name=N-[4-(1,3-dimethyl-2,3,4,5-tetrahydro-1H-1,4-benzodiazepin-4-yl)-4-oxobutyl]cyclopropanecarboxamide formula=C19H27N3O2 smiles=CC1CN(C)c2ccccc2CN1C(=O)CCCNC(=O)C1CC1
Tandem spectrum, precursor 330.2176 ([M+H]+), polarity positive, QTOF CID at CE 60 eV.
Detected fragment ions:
strong (>30%): 69.0337 [C4H5O+] 85.0760 [C4H9N2+] 134.0966 [C9H12N+] 144.0813 [C10H10N+] 145.0889 [C10H11N+] 148.1128 [C10H14N+] 160.1126 [C11H14N+]
medium (5-30%): 86.0599 [C4H8NO+] 91.0546 [C7H7+] 118.0660 [C8H8N+] 120.0814 [C8H10N+] 121.0888 [C8H11N+] 126.0920 [C7H12NO+] 130.0655 [C9H8N+] 132.0801 [C9H10N+] 161.1100
